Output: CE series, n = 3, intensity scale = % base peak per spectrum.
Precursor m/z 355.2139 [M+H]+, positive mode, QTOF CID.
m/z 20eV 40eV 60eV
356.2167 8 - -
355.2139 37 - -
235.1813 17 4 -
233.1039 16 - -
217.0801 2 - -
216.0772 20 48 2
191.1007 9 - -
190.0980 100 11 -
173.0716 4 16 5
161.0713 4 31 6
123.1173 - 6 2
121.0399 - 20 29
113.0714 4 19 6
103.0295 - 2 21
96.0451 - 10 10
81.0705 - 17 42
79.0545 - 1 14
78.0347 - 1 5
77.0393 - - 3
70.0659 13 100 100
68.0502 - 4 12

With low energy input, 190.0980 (C10H12N3O+) is the prominent product ion; with high energy input, 70.0659 (C4H8N+) is.
{"fragments": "235.1813 C14H23N2O+, 233.1039 C11H13N4O2+, 216.0772 C11H10N3O2+, 190.0980 C10H12N3O+, 173.0716 C10H9N2O+, 161.0713 C9H9N2O+, 121.0399 C6H5N2O+, 113.0714 C5H9N2O+", "formula": "C20H26N4O2", "smiles": "c1(OC2CCN(C(=O)NC3CCC4CCCC4C3)C2)ccc(C#N)cn1", "name": "3-[(5-cyanopyridin-2-yl)oxy]-N-(octahydro-1H-inden-5-yl)pyrrolidine-1-carboxamide"}
